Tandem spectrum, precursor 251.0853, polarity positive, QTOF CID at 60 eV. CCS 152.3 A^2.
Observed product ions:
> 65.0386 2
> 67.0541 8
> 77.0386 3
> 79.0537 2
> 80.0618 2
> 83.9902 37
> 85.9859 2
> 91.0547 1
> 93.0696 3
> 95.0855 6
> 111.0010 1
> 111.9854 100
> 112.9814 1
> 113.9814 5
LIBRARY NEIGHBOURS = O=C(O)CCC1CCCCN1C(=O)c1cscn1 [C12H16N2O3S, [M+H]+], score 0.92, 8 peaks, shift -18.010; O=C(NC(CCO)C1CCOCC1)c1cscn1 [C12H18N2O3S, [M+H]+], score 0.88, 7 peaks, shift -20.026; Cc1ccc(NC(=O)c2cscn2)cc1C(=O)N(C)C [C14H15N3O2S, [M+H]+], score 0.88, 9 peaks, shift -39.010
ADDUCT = [M+H-CH3OH]+
FORMULA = C13H18N2O3S
PRECURSOR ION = C12H15N2O2S+
FRAGMENTS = 111.9854 C4H2NOS+; 83.9902 C3H2NS+; 67.0541 C5H7+
SMILES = COC(=O)C1(CNC(=O)c2cscn2)CCCCC1
